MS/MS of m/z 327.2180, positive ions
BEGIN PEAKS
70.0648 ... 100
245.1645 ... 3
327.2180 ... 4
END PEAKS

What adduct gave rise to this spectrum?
[M+H]+
From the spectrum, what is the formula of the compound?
C19H26N4O
Which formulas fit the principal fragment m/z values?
245.1645 C15H21N2O+, 70.0648 C4H8N+
Which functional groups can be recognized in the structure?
urea, benzene ring, pyrrolidine, pyrazole
Please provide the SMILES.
CCC(Cc1ccccc1)NC(=O)N1CCCC1c1cnn(C)c1
Which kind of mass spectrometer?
Orbitrap ID-X
CE:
NCE 15
